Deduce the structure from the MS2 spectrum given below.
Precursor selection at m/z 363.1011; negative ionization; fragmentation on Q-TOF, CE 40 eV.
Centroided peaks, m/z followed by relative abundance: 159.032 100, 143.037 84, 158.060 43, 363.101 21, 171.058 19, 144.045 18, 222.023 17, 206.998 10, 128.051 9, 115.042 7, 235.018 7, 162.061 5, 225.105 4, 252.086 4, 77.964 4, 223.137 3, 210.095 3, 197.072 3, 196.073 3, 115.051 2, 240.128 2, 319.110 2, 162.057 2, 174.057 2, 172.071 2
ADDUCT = [M-H]-
FORMULA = C17H20N2O5S
SMILES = COc1ccc(S(=O)(=O)N2CCCC(CC(=O)O)C2)c2ncccc12
NAME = 2-{1-[(5-methoxyquinolin-8-yl)sulfonyl]piperidin-3-yl}acetic acid
